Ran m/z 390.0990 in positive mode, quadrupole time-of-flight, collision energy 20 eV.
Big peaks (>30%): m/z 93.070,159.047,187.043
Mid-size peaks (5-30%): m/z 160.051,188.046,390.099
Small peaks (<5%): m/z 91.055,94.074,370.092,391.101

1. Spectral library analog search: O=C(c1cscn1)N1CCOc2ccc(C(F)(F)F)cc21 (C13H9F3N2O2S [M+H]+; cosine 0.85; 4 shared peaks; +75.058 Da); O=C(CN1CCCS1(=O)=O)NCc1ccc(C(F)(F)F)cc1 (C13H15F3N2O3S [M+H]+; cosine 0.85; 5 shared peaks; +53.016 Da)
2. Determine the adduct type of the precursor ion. [M+H]+
3. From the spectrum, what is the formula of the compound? C17H18F3NO4S
4. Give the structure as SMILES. O=C(C1CC12CCS(=O)(=O)CC2)N1CCOc2ccc(C(F)(F)F)cc21
